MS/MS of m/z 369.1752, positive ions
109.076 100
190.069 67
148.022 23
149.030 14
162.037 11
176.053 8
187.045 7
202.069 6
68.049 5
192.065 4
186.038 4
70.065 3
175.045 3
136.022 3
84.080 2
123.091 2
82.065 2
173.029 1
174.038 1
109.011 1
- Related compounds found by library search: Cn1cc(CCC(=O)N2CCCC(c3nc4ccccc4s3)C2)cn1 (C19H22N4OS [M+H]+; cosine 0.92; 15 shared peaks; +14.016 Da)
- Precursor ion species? [M+H]+
- Which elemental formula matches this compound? C20H24N4OS
- Rings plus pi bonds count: 11
- Which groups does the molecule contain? amide, benzene ring, piperidine, pyrazole, thiazole
- Compound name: 1-[3-(1,3-benzothiazol-2-yl)piperidin-1-yl]-3-(1,3-dimethyl-1H-pyrazol-4-yl)propan-1-one
- Tentative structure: Cc1nn(C)cc1CCC(=O)N1CCCC(c2nc3ccccc3s2)C1
- Instrument: Bruker timsTOF Pro 2
- Which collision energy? 60 eV
- Collision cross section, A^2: 178.1
